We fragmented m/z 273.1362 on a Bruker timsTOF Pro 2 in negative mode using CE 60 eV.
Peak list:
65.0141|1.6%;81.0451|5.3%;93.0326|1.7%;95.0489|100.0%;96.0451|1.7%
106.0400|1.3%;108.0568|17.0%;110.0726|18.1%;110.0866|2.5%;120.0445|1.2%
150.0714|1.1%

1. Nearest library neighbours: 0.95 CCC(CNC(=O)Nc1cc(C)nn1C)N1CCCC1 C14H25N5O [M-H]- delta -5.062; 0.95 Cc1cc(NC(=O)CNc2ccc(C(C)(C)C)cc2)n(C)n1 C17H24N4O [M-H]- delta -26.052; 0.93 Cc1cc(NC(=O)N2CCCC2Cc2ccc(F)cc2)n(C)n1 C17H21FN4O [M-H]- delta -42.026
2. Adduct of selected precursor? [M-H]-
3. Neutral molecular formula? C14H18N4O2
4. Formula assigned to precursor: C14H17N4O2-
5. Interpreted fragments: 110.0726 C5H8N3-, 108.0568 C5H6N3-, 95.0489 C6H7O-, 81.0451 C4H5N2-
6. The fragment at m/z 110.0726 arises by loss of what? C9H9NO2
7. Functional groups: amide; methoxy; aniline nitrogen; benzene ring; pyrazole
8. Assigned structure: N(CC(=O)Nc1cc(C)nn1C)c1ccccc1OC
